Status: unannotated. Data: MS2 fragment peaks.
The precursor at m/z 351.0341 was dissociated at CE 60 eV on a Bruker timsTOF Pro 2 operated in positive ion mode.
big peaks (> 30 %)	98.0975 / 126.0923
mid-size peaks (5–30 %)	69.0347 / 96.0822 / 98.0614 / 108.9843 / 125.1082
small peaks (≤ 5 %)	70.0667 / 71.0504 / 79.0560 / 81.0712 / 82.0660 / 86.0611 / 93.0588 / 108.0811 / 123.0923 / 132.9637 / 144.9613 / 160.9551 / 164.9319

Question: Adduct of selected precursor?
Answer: [M+H]+
Question: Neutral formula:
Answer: C13H16Cl2N2O3S
Question: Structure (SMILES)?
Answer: CC(CN1CCCC1=O)NS(=O)(=O)c1c(Cl)cccc1Cl
